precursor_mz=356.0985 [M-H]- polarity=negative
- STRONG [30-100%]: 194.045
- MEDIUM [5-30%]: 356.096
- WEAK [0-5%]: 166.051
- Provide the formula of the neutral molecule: C15H19NO9
- Write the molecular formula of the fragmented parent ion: C15H18NO9-
- Which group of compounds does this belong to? Carbohydrates and carbohydrate conjugates
- Structure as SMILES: COc1ccc2c(c1)OC(OC1OC(CO)C(O)C(O)C1O)C(=O)N2
- Substance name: (2S,3R,4S,5S,6R)-2-[[(2R)-3-hydroxy-7-methoxy-2H-1,4-benzoxazin-2-yl]oxy]-6-(hydroxymethyl)oxane-3,4,5-triol
- Instrument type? Orbitrap ID-X
- Energy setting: NCE 20%
